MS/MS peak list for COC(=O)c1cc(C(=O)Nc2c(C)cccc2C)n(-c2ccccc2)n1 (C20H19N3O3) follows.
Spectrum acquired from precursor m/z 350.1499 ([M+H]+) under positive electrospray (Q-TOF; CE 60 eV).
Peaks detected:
>30%: 116.050 [C8H6N+],142.053 [C9H6N2+],171.056 [C10H7N2O+],89.039 [C7H5+]
5-30%: 77.039 [C6H5+],115.042 [C8H5N+]
<5%: 105.070 [C8H9+],115.055
Collision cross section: 180.5
